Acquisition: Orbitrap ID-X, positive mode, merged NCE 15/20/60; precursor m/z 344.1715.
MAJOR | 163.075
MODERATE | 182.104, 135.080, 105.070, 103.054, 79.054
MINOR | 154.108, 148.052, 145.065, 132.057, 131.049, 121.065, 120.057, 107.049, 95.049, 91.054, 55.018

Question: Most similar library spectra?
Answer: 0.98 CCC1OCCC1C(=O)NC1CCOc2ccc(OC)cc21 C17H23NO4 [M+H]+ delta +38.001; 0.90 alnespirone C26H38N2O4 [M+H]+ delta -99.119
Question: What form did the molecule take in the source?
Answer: [M+H]+
Question: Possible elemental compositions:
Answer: C17H21N5O3 (-0.6 ppm), C12H21F4N5O2 (+3.2 ppm), C16H25NO7 (+3.3 ppm), C12H24F3N5OS (-3.3 ppm); 20 CHNOPSFCl formulas within 5 ppm
Question: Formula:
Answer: C17H21N5O3
Question: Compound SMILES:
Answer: COc1ccc2c(c1)C(n1cc(CN3CCNC(=O)C3)nn1)CCO2
